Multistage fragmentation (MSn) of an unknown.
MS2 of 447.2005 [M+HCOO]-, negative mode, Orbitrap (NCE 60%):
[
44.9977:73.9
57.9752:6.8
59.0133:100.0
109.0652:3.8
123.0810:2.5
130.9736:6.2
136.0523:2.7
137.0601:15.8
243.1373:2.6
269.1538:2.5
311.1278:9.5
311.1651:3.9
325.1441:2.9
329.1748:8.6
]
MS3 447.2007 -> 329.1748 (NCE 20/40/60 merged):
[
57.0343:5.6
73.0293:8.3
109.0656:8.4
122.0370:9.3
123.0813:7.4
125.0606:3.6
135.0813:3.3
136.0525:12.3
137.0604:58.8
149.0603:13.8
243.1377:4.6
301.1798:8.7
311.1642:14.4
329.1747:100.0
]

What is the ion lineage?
C24H31O8- -(C4H6O4)-> C20H25O4-
1. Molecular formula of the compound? C23H30O6
2. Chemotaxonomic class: Pregnane steroids
3. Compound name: Cortisone acetate
4. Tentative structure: C1CC2=CC(=O)CCC2(C)C2C(=O)CC3(C)C(CCC3(O)C(=O)COC(C)=O)C12
